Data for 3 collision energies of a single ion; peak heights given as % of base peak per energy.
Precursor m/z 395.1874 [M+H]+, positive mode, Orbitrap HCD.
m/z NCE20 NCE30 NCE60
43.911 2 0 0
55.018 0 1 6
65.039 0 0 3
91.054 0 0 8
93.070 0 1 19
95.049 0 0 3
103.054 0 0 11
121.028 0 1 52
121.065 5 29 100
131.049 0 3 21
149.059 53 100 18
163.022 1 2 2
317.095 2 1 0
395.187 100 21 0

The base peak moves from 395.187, C22H24FN4O2+, at the lowest energy to 121.065, C8H9O+, at the highest.
Question: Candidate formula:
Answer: C22H23FN4O2
Question: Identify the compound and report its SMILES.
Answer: CCOc1ccccc1C(=O)N1CCN(c2nccn2-c2ccccc2F)CC1
